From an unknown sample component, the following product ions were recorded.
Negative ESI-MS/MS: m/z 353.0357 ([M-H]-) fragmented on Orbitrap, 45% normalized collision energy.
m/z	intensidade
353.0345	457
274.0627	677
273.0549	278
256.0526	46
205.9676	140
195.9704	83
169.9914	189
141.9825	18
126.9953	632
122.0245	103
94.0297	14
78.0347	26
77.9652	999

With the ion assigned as [M-H]-, the free molecule has mass 353.0357 + 1.0073 = 354.0430.
Considering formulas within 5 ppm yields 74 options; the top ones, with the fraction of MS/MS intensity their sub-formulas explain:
C9H16ClN6O3PS -0.3 ppm, 100%
C10H16Cl2N6O2S -0.8 ppm, 99%
C15H15ClN2O4S -3.2 ppm, 100%
Equal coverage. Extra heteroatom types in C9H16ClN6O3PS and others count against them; C15H15ClN2O4S stands (-3.2 ppm, RDBE 9).
Fragment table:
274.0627 C15H13ClNO2-, loss of HNO2S
273.0549 C15H12ClNO2-, loss of H2NO2S
256.0526 C15H11ClNO-, loss of H3NO3S
205.9676 C6H5ClNO3S-, loss of C9H9NO
195.9704 C7H2NO4S-, loss of C8H12ClN
169.9914 C6H4NO3S-, loss of C9H10ClNO
126.9953 C6H4ClO-, loss of C9H10N2O3S
77.9652 NO2S-, loss of C15H14ClNO2
To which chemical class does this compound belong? Benzene and substituted derivatives / Anilides
Compound: Xipamide. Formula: C15H15ClN2O4S. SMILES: Cc1cccc(C)c1NC(=O)c1cc(S(N)(=O)=O)c(Cl)cc1O.
